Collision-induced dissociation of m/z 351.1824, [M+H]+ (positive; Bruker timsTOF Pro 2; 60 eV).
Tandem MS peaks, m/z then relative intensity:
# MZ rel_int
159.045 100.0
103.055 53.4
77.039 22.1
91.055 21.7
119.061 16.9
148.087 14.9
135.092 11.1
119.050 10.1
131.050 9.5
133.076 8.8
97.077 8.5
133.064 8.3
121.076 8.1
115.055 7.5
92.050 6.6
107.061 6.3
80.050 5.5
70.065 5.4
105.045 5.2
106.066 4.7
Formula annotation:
C20H22N4O2
What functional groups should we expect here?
amide; tertiary amine; aniline nitrogen; benzene ring; pyridine; piperazine; furan
What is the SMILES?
c1cc(N2CCN(C)CC2)cnc1NC(=O)c1oc2ccccc2c1C
Which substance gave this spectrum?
3-methyl-N-[5-(4-methylpiperazin-1-yl)pyridin-2-yl]-1-benzofuran-2-carboxamide
